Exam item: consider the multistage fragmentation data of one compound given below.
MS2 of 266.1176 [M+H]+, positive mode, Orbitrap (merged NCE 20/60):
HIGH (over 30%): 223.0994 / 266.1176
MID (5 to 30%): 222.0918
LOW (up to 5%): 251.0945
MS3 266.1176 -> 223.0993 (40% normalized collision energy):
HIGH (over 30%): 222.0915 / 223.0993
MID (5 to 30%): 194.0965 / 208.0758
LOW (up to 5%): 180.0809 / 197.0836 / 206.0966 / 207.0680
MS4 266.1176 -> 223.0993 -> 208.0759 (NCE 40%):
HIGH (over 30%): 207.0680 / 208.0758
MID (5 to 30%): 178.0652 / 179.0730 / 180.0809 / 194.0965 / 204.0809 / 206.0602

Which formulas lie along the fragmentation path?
C17H16NO2+ -(C2H3O)-> C15H13NO+ -(CH3)-> C14H10NO+
- What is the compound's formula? C17H15NO2
- What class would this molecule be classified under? Organoheterocyclic compounds > Quinolines and derivatives > Phenylquinolines
- What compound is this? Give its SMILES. COc1ccc2c(-c3ccc(O)c(C)c3)ccnc2c1
